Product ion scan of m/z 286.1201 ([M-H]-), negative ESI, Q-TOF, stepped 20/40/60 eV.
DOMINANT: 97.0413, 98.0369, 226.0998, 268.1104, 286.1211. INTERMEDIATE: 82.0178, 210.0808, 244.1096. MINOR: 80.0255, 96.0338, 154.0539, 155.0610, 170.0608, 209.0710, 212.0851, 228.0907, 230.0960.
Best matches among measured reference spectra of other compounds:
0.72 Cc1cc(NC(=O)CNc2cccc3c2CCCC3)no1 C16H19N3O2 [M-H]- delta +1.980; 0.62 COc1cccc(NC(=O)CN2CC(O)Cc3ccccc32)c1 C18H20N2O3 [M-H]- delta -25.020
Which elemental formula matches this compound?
C15H17N3O3
Neutral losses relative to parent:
H2O (water) to 268.1104
Which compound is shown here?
2-[(2-hydroxy-2,3-dihydro-1H-inden-4-yl)amino]-N-(5-methyl-1,2-oxazol-3-yl)acetamide
Which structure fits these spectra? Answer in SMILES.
Cc1cc(NC(=O)CNc2cccc3c2CC(O)C3)no1
